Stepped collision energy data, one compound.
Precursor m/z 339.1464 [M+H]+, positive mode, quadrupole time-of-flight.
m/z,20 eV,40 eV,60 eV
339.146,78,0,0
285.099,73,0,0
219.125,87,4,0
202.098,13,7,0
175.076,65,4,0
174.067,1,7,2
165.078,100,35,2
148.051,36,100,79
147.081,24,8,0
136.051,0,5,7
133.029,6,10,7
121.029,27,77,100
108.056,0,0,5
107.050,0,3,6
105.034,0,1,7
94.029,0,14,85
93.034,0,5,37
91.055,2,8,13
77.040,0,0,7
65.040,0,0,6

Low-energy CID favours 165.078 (C7H9N4O+), whereas high-energy CID favours 121.029 (C7H5O2+).
1. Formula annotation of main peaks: 285.099 C14H13N4O3+, 175.076 C11H11O2+, 165.078 C7H9N4O+, 148.051 C7H6N3O+, 147.081 C10H11O+, 121.029 C7H5O2+, 93.034 C6H5O+, 91.055 C7H7+
2. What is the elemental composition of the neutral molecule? C18H18N4O3
3. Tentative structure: c1cccc(C(=O)NCc2nc(-c3ccco3)n[nH]2)c1OCC1CC1
